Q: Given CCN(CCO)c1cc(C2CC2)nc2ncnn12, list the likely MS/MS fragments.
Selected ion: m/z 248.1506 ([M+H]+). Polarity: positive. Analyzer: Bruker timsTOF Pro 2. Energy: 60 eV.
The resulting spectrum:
[80.049:50]
[81.045:28]
[92.050:54]
[93.045:26]
[95.035:33]
[105.045:41]
[106.052:23]
[107.060:28]
[108.056:34]
[119.061:23]
[120.059:20]
[132.056:20]
[133.064:22]
[134.071:20]
[135.067:100]
[159.067:31] <C8H7N4+>
[161.082:19] <C8H9N4+>
[174.088:28]
[188.094:71] <C9H10N5+>
Ion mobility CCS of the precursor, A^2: 156.8
